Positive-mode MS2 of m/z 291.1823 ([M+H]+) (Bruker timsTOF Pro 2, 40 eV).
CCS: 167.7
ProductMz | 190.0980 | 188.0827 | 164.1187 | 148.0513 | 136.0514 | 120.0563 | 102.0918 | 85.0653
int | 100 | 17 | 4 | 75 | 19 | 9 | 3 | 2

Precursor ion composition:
C15H23N4O2+
Main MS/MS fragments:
190.0980 C10H12N3O+; 188.0827 C10H10N3O+; 148.0513 C7H6N3O+; 136.0514 C6H6N3O+; 120.0563 C6H6N3+
Identify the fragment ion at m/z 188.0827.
C10H10N3O+
Best-fit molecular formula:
C15H22N4O2
Rings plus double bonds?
7
Does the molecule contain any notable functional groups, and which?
alcohol; urea; pyridine; pyrrolidine
Output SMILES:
O=C(Nc1cccnc1N1CCCC1)N1CCCC1CO
